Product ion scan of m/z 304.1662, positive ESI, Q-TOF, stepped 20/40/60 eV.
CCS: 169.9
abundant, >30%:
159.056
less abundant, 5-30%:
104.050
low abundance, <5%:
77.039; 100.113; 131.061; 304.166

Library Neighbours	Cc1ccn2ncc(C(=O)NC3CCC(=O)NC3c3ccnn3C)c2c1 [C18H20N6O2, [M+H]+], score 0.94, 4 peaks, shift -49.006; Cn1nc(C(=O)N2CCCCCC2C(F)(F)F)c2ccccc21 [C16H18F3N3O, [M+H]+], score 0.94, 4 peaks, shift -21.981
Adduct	[M+H]+
Formula	C16H21N3O3
Precursor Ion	C16H22N3O3+
Fragments	159.056 C9H7N2O+; 77.039 C6H5+
Diagnostic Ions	77.039 = phenyl
Smiles	n1(C)nc(C(=O)N(CC(=O)O)CC(C)(C)C)c2ccccc21
